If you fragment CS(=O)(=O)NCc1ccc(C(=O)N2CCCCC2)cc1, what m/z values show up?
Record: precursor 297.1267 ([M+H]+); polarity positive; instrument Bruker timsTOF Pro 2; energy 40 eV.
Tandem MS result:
**high (above 30% of base peak)** 91.056 [C7H7+], 132.045 [C8H6NO+], 212.038 [C9H10NO3S+]
**mid (5-30%)** 84.082 [C5H10N+], 104.051 [C7H6N+], 105.035 [C7H5O+], 105.058 [C7H7N+], 174.129 [C12H16N+], 189.116 [C12H15NO+], 202.123 [C13H16NO+], 217.134 [C13H17N2O+], 297.128 [C14H21N2O3S+]
CCS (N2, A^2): 172.6
